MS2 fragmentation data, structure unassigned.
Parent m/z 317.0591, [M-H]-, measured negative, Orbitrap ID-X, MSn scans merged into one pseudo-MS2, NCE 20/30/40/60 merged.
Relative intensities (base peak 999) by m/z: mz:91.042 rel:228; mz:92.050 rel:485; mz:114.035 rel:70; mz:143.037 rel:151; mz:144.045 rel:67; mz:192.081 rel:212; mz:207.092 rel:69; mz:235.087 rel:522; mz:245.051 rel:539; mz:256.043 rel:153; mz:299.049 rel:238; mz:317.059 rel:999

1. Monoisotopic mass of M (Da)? 318.0674
2. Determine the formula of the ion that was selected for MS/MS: C15H13N2O4S-
3. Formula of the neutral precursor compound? C15H14N2O4S
4. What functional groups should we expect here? amide, aniline nitrogen, sulfonamide, benzene ring
5. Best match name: Belinostat
6. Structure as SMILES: O=C(C=Cc1cccc(S(=O)(=O)Nc2ccccc2)c1)NO
